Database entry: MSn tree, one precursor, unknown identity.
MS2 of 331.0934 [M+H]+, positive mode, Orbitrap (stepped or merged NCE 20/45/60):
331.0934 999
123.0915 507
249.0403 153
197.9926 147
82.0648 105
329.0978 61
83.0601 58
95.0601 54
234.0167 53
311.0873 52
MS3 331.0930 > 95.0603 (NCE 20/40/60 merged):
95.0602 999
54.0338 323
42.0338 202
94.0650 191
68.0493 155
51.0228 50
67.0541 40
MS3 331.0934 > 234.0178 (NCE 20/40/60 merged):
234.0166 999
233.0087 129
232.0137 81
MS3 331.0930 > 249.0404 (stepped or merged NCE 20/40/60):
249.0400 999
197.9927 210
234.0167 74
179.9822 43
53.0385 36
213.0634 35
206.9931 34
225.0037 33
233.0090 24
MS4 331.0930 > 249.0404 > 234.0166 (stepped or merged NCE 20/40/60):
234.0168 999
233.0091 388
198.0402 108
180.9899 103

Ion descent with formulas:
C14H15ClF3N4+ -(C9H8ClF3N2)-> C5H7N2+
C14H15ClF3N4+ -(C5H9N2)-> C9H6ClF3N2+
C14H15ClF3N4+ -(C4H6N2)-> C10H9ClF3N2+ -(CH3)-> C9H6ClF3N2+
What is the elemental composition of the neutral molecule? C14H14ClF3N4
Deduced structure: Cc1nccn1CC1CN(c2ncc(C(F)(F)F)cc2Cl)C1
